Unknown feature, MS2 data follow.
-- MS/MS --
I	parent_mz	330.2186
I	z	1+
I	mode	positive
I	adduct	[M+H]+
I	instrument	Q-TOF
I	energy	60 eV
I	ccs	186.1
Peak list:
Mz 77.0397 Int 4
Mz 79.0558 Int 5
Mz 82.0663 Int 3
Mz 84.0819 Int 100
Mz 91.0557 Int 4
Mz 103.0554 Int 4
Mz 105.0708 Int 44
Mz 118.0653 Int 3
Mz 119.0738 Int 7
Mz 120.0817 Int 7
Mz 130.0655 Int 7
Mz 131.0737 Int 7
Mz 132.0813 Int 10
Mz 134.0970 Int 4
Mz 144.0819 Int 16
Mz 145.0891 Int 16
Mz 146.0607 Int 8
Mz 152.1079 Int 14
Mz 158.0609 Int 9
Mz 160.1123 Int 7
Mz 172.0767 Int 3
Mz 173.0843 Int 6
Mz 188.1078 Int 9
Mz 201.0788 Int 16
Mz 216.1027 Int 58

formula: C19H27N3O2
groups: amide; lactam; secondary amine; benzene ring; pyrrolidine
smiles: CNCC1CCCN1C(=O)C1CCN(c2ccc(C)c(C)c2)C1=O
